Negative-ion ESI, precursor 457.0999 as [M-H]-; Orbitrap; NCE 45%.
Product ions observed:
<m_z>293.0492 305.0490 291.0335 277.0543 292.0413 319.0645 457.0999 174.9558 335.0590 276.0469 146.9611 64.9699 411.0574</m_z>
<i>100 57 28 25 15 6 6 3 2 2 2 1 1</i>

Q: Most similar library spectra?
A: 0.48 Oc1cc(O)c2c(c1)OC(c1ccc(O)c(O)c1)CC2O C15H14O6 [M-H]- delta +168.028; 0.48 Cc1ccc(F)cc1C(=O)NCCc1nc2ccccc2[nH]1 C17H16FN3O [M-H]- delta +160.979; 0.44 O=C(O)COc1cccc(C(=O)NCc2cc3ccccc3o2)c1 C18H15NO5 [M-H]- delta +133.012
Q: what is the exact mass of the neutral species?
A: 458.1082
Q: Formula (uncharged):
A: C21H22N4O4S2
Q: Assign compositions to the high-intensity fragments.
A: 319.0645 C17H11N4OS-, 305.0490 C16H9N4OS-, 293.0492 C15H9N4OS-, 291.0335 C15H7N4OS-
Q: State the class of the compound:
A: Benzodiazines
Q: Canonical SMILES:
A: CC(C)(C)S(=O)(=O)c1cc2c(Nc3ccc4scnc4c3)ncnc2cc1OCCO
Q: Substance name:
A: RIP2 kinase inhibitor 1
